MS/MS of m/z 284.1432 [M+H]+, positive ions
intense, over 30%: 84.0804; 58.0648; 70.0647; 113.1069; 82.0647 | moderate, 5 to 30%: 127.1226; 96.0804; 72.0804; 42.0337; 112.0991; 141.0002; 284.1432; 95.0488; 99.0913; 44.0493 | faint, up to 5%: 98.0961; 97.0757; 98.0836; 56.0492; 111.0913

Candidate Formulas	C13H18F5N (-0.1 ppm), C13H21N3O2S (+1.7 ppm), C11H23FNO4P (+3.7 ppm); 12 CHNOPSFCl formulas within 5 ppm
Formula	C13H21N3O2S
Fragments	127.1226 C7H15N2+; 113.1069 C6H13N2+; 96.0804 C6H10N+; 84.0804 C5H10N+; 82.0647 C5H8N+; 72.0804 C4H10N+; 70.0647 C4H8N+; 58.0648 C3H8N+
Smiles	N1(C)CCN(C)C(CNS(=O)(=O)c2ccccc2)C1
Instrument	Orbitrap ID-X
Collision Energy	NCE 45%
